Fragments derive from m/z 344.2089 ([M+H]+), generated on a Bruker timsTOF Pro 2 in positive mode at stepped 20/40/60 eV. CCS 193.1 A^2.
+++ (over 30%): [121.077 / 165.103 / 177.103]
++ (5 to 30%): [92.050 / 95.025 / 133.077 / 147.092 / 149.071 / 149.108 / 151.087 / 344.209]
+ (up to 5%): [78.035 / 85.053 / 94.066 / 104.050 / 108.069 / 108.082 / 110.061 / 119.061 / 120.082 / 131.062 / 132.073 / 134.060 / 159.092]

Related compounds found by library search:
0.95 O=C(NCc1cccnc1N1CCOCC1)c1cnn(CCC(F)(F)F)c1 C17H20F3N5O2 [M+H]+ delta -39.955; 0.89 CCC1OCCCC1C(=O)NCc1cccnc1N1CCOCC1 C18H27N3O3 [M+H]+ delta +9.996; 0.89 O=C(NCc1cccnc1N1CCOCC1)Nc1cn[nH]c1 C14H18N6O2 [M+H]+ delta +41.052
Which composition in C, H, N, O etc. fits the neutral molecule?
C18H25N5O2
Molecular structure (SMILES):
CC(C)Cn1cc(C(=O)NCc2cccnc2N2CCOCC2)cn1
Name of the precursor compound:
1-(2-methylpropyl)-N-{[2-(morpholin-4-yl)pyridin-3-yl]methyl}-1H-pyrazole-4-carboxamide
